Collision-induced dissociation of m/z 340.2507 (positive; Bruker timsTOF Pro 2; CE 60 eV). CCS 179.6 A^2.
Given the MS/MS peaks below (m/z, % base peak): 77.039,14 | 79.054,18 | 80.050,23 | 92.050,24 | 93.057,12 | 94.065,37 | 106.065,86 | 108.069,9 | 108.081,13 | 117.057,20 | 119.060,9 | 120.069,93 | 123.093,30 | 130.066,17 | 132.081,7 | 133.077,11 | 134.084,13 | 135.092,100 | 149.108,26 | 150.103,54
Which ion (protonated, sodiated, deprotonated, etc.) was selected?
[M+H]+
Which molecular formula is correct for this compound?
C20H29N5
Deduced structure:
CN(Cc1ccnc(N(C)C)c1)CC1CCN(C)C1c1cccnc1
